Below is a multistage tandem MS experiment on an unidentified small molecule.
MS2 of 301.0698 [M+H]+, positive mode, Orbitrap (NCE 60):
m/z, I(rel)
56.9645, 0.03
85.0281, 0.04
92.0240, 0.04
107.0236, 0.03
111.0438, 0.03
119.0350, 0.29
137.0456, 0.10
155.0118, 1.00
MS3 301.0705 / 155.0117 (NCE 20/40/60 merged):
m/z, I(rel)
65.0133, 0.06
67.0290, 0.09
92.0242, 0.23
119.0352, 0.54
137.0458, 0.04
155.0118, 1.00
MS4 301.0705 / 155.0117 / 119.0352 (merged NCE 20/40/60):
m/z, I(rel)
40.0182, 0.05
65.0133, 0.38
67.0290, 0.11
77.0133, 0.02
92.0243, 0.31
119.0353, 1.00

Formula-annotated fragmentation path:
C11H14ClN4O4+, minus C6H10O4 gives C5H4ClN4+, minus ClH gives C5H3N4+
- Identify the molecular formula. C11H13ClN4O4
- Write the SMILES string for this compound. CC1(O)C(O)C(CO)OC1n1cnc2c(Cl)ncnc21
